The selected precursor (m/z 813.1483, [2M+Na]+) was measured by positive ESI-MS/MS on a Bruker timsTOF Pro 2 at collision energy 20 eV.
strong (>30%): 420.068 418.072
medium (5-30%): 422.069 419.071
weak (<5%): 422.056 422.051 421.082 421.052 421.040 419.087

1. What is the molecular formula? C18H19Cl2N3O3
